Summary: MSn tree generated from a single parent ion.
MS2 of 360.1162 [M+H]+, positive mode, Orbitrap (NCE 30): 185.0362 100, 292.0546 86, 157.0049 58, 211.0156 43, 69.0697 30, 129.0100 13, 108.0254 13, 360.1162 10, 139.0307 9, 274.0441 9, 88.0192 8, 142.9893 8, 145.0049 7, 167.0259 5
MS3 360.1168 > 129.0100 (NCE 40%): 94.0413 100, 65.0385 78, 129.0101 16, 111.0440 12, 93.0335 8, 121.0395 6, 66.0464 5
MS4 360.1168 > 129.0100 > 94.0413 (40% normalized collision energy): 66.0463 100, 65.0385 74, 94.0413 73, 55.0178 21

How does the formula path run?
C17H21ClF2NO3+ -(C11H15F2NO2)-> C6H6ClO+ -(Cl)-> C6H6O+
Anyone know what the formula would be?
C17H20ClF2NO3
Structure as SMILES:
O=C(c1cc(Cl)c2c(c1)OCCCO2)N(CC(F)F)CC1CCC1
Assigned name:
9-chloro-N-(cyclobutylmethyl)-N-(2,2-difluoroethyl)-3,4-dihydro-2H-1,5-benzodioxepine-7-carboxamide
